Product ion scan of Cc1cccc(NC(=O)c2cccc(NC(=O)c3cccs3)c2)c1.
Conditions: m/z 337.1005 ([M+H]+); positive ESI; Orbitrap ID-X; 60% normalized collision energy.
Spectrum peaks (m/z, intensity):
>30%: 110.9899 [C5H3OS+], 202.0322 [C11H8NOS+], 230.0274 [C12H8NO2S+] | 5-30%: 158.9762, 169.0523, 170.0602, 174.0374 [C10H8NS+]
